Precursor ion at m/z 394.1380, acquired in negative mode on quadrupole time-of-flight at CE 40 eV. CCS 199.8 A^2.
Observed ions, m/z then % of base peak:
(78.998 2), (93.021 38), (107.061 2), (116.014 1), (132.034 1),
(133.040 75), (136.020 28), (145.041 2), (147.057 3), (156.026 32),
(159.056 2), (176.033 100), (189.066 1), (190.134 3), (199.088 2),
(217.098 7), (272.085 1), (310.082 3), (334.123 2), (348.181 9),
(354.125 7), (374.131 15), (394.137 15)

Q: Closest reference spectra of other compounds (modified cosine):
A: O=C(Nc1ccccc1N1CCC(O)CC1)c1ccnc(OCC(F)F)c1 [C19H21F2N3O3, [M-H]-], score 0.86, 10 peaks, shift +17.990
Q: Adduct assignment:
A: [M-H]-
Q: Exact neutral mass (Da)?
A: 395.1457
Q: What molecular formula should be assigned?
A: C19H20F3N3O3
Q: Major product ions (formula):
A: 374.131 C19H18F2N3O3-, 176.033 C7H5F3NO-, 156.026 C7H4F2NO-, 133.040 C7H5N2O-, 93.021 C5H3NO-
Q: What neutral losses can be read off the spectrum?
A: FH (hydrogen fluoride) to 374.131
Q: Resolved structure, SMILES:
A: O=C(Nc1ccccc1N1CCC(O)CC1)c1ccnc(OCC(F)(F)F)c1
